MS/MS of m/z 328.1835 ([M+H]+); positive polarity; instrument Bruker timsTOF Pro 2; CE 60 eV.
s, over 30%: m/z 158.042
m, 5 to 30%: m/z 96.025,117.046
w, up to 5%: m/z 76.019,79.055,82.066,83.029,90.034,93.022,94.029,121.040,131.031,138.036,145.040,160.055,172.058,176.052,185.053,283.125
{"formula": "C16H23F2N3O2", "groups": "amide; tertiary amine; pyridine; piperidine", "smiles": "CN(C)CC1CCCCN1C(=O)c1cc(OCC(F)F)ccn1"}
